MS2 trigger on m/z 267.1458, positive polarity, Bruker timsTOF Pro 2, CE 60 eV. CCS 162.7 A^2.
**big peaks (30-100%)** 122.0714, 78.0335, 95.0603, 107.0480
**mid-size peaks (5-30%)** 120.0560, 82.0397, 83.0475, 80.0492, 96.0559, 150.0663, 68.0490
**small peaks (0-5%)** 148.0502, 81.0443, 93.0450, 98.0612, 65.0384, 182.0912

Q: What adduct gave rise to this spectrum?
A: [M+H]+
Q: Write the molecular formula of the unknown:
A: C12H18N4O3
Q: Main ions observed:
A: 150.0663 C7H8N3O+, 148.0502 C7H6N3O+, 122.0714 C6H8N3+, 120.0560 C6H6N3+, 96.0559 C4H6N3+, 83.0475 C5H7O+, 82.0397 C3H4N3+, 68.0490 C4H6N+
Q: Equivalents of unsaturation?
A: 6
Q: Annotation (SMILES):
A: COC(=O)C1CCc2nnc(C(=O)NC(C)C)n2C1
